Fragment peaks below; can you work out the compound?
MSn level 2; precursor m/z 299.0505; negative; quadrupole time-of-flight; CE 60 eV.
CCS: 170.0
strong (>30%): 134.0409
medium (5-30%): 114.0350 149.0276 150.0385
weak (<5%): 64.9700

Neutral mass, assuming [M-H]-: 299.0505 + 1.0073 = 300.0578 Da.
Mass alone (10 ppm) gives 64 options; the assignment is C12H13FN2O4S, error -0.8 ppm, RDBE 7.
What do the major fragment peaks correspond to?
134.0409 C8H5FN-, loss of C4H7NO4S
114.0350 C8H4N-, loss of C4H8FNO4S
64.9700 HO2S-, loss of C12H11FN2O2
Suggested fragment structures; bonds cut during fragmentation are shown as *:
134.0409 *c1c(C)cc(F)cc1C#N
114.0350 *c1cc(C)c(*)c(C#N)c1
So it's c1(F)cc(C)c(S(=O)(=O)N(C)C(C)C(=O)O)c(C#N)c1, which fits C12H13FN2O4S.
